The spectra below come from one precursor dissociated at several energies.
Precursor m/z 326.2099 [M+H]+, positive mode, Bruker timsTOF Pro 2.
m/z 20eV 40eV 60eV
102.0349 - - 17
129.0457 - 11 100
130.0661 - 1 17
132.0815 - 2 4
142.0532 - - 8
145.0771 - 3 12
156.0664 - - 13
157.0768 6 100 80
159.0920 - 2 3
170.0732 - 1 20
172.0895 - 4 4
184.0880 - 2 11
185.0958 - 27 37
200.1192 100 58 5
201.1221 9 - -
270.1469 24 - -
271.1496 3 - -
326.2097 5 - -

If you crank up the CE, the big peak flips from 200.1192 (C12H14N3+) to 129.0457 (C8H5N2+).
fragments	270.1469 C13H16N7+, 200.1192 C12H14N3+, 185.0958 C11H11N3+, 184.0880 C11H10N3+, 170.0732 C10H8N3+, 157.0768 C10H9N2+, 145.0771 C9H9N2+, 130.0661 C9H8N+
formula	C17H23N7
smiles	CC(C)(C)n1nnnc1CN1CCN(c2ccccc2C#N)CC1
name	2-{4-[(1-tert-butyl-1H-1,2,3,4-tetrazol-5-yl)methyl]piperazin-1-yl}benzonitrile
